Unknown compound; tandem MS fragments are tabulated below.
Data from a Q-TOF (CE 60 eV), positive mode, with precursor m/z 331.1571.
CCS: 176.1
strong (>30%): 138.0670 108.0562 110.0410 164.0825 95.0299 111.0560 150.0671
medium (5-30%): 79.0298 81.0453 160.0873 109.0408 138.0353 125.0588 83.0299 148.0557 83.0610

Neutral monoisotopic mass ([M+H]+): 331.1571 - 1.0073 = 330.1498 Da
50 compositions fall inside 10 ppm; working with C17H19FN4O2 (+1.9 ppm; RDBE 10).
So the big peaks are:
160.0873 C9H10N3+, loss of C8H10FNO2
148.0557 C9H7FN+, loss of C8H13N3O2
138.0353 C7H5FNO+, loss of C10H15N3O
110.0410 C6H5FN+, loss of C11H15N3O2
108.0562 C5H6N3+, loss of C12H14FNO2
95.0299 C6H4F+, loss of C11H16N4O2
83.0610 C4H7N2+, loss of C13H13FN2O2
81.0453 C4H5N2+, loss of C13H15FN2O2
Structure: COc1nccnc1N1CCC(C(=O)Nc2cccc(F)c2)CC1 (C17H19FN4O2).
